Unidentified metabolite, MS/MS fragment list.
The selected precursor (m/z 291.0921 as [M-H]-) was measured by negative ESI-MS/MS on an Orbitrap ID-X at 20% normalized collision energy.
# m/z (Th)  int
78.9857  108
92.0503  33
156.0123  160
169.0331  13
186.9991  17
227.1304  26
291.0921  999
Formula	C13H16N4O2S
Smiles	CCc1cc(NCc2ccc(S(C)(=O)=O)nc2)ncn1
